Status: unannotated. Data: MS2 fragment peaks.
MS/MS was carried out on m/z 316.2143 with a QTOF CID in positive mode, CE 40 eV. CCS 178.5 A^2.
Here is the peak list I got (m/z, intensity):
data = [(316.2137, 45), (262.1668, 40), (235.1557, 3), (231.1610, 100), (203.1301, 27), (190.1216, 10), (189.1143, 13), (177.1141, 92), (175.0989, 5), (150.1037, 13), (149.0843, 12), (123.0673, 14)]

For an [M+H]+ ion, the uncharged species has mass 316.2143 - 1.0073 = 315.2070 Da.
Candidates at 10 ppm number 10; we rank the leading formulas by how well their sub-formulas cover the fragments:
C17H25N5O +3.5 ppm, 100%
C16H29NO5 +7.8 ppm, 16%
C17H33NS2 +5.0 ppm, 13%
The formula C17H25N5O best accounts for the observed fragments, at +3.5 ppm and RDBE 8.
Annotated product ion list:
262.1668 C13H20N5O+, loss of C4H6
231.1610 C13H19N4+, loss of C4H7NO
203.1301 C11H15N4+, loss of C6H11NO
189.1143 C10H13N4+, loss of C7H13NO
177.1141 C9H13N4+, loss of C8H13NO
175.0989 C9H11N4+, loss of C8H15NO
150.1037 C8H12N3+, loss of C9H14N2O
149.0843 C7H9N4+, loss of C10H17NO
123.0673 C5H7N4+, loss of C12H19NO
Structural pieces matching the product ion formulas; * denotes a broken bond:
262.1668 *Nc1cc(N2CCCC(N3CCCC3=O)C2)ncn1
231.1610 *C1CCCN(c2cc(NCC3CC3)ncn2)C1
150.1037 *c1cc(NCC2CC2)ncn1
Match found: C17H25N5O / O=C1CCCN1C1CCCN(c2cc(NCC3CC3)ncn2)C1
